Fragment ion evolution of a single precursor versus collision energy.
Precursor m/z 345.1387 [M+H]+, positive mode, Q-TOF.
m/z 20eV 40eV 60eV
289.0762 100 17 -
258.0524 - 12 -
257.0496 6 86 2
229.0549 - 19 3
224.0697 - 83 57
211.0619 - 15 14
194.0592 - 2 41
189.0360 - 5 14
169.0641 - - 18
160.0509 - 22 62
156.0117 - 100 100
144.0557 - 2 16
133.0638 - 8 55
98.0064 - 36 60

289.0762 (C13H13N4O2S+) is most intense at low collision energy but is overtaken by 156.0117 (C6H6NO2S+) at high collision energy.
{"formula": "C17H20N4O2S", "smiles": "COCc1nc(C(=O)Nc2nc3ccccc3n2C(C)(C)C)cs1"}
